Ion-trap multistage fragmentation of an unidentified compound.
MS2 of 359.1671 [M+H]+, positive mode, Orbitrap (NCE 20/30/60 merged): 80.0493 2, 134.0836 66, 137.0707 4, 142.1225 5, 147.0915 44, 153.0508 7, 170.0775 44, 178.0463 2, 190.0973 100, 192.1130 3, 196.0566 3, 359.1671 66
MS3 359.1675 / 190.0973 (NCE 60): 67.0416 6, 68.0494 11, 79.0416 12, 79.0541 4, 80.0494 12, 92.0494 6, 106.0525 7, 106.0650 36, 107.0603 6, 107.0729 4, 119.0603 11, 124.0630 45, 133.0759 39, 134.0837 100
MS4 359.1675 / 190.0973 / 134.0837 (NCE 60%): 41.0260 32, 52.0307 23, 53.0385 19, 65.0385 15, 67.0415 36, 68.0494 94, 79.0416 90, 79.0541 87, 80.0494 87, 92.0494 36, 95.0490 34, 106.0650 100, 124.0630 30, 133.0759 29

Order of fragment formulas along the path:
C19H21F2N4O+, minus C9H9F2N gives C10H12N3O+, minus C2H2NO gives C8H10N2+
1. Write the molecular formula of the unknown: C19H20F2N4O
2. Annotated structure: O=C(NCCc1cnc(C2CC2)nc1)N1CCc2c(F)ccc(F)c2C1
